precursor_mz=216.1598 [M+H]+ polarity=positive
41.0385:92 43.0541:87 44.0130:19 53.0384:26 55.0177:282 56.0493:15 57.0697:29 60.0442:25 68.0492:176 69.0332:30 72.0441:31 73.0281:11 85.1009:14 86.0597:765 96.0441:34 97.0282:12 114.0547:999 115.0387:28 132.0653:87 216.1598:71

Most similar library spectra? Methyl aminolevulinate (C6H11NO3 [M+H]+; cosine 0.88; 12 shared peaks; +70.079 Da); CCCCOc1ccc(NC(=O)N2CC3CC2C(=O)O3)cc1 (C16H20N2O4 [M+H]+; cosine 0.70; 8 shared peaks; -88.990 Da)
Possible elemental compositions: C11H21NO3 (+1.8 ppm)
Proposed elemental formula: C11H21NO3
Parent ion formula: C11H22NO3+
Moieties: ester, ketone, primary amine
Assigned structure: CCCCCCOC(=O)CCC(=O)CN
What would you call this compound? Hexaminolevulinate
Instrument: Orbitrap ID-X
CE: NCE 20/30/60 merged
